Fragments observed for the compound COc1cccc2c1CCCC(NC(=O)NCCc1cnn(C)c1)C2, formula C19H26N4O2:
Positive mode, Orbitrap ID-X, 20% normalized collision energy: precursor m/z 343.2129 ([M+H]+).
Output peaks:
M/Z | Relative | ion
343.2118 | 6 | C19H27N4O2+
192.1380 | 11 | C12H18NO+
175.1115 | 100 | C12H15O+
169.1082 | 7 | C7H13N4O+
153.0709 | 3 | 
152.0815 | 4 | C7H10N3O+
126.1022 | 87 | C6H12N3+
109.0757 | 89 | C6H9N2+
